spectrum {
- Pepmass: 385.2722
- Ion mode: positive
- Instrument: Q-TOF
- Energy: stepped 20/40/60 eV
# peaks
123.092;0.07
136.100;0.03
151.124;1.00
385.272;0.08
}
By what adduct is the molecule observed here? [M+H]+
Calculate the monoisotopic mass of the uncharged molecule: 384.2638
What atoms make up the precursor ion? C21H33N6O+
Q: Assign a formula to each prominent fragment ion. 151.124 C9H15N2+; 123.092 C7H11N2+
What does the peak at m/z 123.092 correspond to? C7H11N2+
Precursor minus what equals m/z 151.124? C12H18N4O
Formula: C21H32N6O
Total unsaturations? 9
What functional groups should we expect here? tertiary amine, piperidine, pyrazole
Structure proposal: c1c(N2CCC2)cnn(C2CCCN(Cc3c(CC)nn(C)c3CC)C2)c1=O
